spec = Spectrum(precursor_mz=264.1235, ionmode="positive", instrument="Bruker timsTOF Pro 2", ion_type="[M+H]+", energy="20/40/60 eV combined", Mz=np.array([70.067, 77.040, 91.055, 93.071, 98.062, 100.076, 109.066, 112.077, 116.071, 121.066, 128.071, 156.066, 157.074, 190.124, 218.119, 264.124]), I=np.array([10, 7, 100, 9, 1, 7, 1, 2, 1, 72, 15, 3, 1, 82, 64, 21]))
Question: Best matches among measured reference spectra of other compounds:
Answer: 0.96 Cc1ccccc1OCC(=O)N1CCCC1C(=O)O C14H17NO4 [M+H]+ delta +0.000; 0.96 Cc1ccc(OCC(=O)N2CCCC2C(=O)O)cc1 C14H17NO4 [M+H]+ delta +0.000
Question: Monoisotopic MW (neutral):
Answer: 263.1158
Question: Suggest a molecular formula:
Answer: C14H17NO4
Question: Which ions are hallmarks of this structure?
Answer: 77.040 = phenyl; 70.067 = pyrrolinium (proline/pyrrolidine immonium)
Question: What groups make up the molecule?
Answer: carboxylic acid, amide, benzene ring, pyrrolidine
Question: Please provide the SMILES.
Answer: Cc1cccc(OCC(=O)N2CCCC2C(=O)O)c1
